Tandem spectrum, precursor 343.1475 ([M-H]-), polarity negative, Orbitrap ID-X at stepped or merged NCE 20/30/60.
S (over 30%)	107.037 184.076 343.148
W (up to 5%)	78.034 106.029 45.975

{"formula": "C19H24N2O2S", "smiles": "CC(C)OCCCNC(=S)Nc1ccc(Oc2ccccc2)cc1", "name": "1-(4-phenoxyphenyl)-3-[3-(propan-2-yloxy)propyl]thiourea"}
